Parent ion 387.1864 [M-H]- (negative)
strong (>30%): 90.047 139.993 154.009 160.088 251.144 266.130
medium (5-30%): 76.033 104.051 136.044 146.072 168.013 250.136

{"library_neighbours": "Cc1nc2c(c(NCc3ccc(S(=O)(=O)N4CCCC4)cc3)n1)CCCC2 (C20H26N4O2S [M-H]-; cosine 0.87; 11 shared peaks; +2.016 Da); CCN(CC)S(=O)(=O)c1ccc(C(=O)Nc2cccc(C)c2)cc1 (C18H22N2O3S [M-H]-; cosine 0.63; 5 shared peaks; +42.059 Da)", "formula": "C20H28N4O2S", "fragments": "250.136 C16H16N3-, 168.013 C7H6NO2S-, 160.088 C9H10N3-, 146.072 C8H8N3-, 136.044 C4H10NO2S-, 104.051 C7H6N-, 90.047 C7H6-, 76.033 C6H4-", "rdbe": "9", "name": "N-methyl-4-{[(2-methyl-5,6,7,8-tetrahydroquinazolin-4-yl)amino]methyl}-N-(propan-2-yl)benzene-1-sulfonamide", "smiles": "c1cc(CNc2nc(C)nc3c2CCCC3)ccc1S(=O)(=O)N(C)C(C)C", "instrument": "Bruker timsTOF Pro 2", "collision_energy": "60 eV", "ccs": "200.9"}
